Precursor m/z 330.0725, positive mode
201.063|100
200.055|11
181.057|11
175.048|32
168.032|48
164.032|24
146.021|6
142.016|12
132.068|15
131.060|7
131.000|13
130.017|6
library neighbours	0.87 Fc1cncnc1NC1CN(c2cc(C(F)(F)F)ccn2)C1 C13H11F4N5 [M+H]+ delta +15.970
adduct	[M+H]+
candidate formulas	C13H11ClF3N5 (-0.9 ppm), C11H7F4N7O (+1.2 ppm), C11H18F2NO4PS (-3.0 ppm), C9H12F4N5O2P (-3.8 ppm); 42 CHNOPSFCl formulas within 5 ppm
formula	C13H11ClF3N5
fragments	201.063 C9H8F3N2+; 200.055 C9H7F3N2+; 181.057 C9H7F2N2+; 175.048 C7H6F3N2+; 168.032 C7H7ClN3+; 146.021 C6H3F3N+; 142.016 C5H5ClN3+; 131.060 C8H7N2+
smiles	FC(F)(F)c1ccnc(N2CC(Nc3ncc(Cl)cn3)C2)c1
instrument	Orbitrap ID-X
collision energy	NCE 60
